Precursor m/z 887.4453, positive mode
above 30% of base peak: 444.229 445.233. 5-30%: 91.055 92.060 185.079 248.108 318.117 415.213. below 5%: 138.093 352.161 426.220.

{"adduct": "[2M+H]+", "formula": "C27H29N3O3", "precursor_ion": "C54H59N6O6+", "fragments": "444.229 C27H30N3O3+; 138.093 C8H12NO+; 91.055 C7H7+", "diagnostic_ions": "91.055 = benzyl/tropylium", "smiles": "c1cc(OCC(=O)N2CCC3(CCN(Cc4ccccc4)C3)C2)ccc1Oc1ccccn1", "instrument": "Bruker timsTOF Pro 2", "collision_energy": "60 eV"}
